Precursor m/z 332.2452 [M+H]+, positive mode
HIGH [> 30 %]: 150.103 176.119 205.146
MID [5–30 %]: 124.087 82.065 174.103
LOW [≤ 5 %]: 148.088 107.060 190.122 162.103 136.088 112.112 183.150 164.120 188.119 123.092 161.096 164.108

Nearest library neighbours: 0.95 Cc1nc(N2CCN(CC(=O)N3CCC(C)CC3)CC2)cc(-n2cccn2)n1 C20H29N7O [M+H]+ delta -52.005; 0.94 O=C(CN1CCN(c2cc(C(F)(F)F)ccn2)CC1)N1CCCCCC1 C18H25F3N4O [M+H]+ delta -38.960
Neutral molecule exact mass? 331.2372
Formulas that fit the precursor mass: C18H29N5O (+2.2 ppm), C18H37NS2 (+3.6 ppm), C13H29F4N5 (+6.1 ppm), C17H33NO5 (+6.2 ppm), C15H33N5OS (-8.0 ppm); 8 CHNOPSFCl formulas within 10 ppm
Which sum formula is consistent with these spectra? C18H29N5O
Precursor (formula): C18H30N5O+
Peak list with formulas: 205.146 C11H17N4+; 176.119 C10H14N3+; 150.103 C8H12N3+; 124.087 C6H10N3+; 82.065 C5H8N+
Output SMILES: Cc1cc(C)nc(N2CCN(CC(=O)N3CCCCC3C)CC2)n1
Which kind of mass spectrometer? Bruker timsTOF Pro 2
Which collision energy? 40 eV
CCS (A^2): 192.3
